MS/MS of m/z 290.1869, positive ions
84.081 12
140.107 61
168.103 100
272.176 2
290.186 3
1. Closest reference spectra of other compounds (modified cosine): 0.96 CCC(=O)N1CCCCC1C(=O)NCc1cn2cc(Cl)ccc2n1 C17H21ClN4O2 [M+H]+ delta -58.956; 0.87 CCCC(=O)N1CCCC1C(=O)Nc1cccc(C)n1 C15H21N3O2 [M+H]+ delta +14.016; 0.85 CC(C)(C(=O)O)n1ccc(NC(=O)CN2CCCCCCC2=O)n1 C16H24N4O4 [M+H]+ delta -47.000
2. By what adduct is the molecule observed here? [M+H]+
3. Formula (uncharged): C16H23N3O2
4. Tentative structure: CCC(=O)N1CCCCC1C(=O)NCc1ncccc1C
5. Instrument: Bruker timsTOF Pro 2
6. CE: 20 eV
7. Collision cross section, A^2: 165.1
